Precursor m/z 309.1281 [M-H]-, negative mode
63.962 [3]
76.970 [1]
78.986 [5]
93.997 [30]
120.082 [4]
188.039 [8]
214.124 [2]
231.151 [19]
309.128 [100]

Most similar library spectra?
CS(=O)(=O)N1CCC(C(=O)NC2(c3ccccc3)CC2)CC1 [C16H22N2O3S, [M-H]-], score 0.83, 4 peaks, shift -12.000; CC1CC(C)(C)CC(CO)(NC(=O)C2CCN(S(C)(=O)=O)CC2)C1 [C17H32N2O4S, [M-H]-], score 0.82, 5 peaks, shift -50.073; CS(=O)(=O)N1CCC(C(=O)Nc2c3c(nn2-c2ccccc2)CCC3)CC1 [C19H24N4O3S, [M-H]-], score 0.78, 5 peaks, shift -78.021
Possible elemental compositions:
C15H22N2O3S (+0.8 ppm), C10H17F3N6O2 (-3.7 ppm), C12H20F6O2 (-4.4 ppm), C13H27O4PS (-4.5 ppm), C20H19FO2 (-4.9 ppm); 19 CHNOPSFCl formulas within 5 ppm
Empirical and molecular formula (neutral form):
C15H22N2O3S
Parent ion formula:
C15H21N2O3S-
Major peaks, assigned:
231.151 C14H19N2O-, 188.039 C7H10NO3S-, 93.997 CH4NO2S-
Structure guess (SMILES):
Cc1cc(C)cc(NC(=O)C2CCN(S(C)(=O)=O)CC2)c1
Instrument:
Orbitrap ID-X
CE:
NCE 20%
